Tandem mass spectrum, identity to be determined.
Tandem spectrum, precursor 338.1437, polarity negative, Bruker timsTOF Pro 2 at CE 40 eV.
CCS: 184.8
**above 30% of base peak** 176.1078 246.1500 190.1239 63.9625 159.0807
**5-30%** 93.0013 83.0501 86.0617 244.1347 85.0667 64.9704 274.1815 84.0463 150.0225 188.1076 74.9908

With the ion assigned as [M-H]-, the free molecule has mass 338.1437 + 1.0073 = 339.1510.
A 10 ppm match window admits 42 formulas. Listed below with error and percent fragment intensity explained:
C17H25NO4S +1.6 ppm, 100%
C11H26N5O3PS +4.7 ppm, 94%
C10H22FN7O3S +6.2 ppm, 100%
C12H23F2N5O2S -9.1 ppm, 92%
C13H21N7O2S +9.5 ppm, 96%
Result: C17H25NO4S (+1.6 ppm, RDBE 6). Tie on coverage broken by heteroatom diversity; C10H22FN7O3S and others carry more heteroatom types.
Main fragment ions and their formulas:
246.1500 C15H20NO2-, loss of C2H4O2S
244.1347 C15H18NO2-, loss of C2H6O2S
190.1239 C12H16NO-, loss of C5H8O3S
176.1078 C11H14NO-, loss of C6H10O3S
159.0807 C11H11O-, loss of C6H13NO3S
93.0013 C2H5O2S-, loss of C15H19NO2
86.0617 C4H8NO-, loss of C13H16O3S
83.0501 C5H7O-, loss of C12H17NO3S
63.9625 O2S-, loss of C17H24NO2
ID: CCc1ccc(CCC(=O)NCC2(O)CCS(=O)(=O)CC2)cc1  FORMULA: C17H25NO4S
